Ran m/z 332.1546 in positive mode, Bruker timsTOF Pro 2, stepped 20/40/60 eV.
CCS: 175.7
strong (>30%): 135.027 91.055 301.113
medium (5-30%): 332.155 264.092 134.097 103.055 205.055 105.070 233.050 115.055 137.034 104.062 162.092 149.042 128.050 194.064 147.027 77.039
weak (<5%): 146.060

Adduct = [M+H]+
Neutral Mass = 331.1467
Neutral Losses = CH5N (methylamine) to 301.113
Diagnostic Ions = 91.055 = benzyl/tropylium
Formula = C16H21N5OS
Rdbe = 9
Smiles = CNC(=O)C(Cc1ccccc1)Sc1nnnn1C1CCCC1
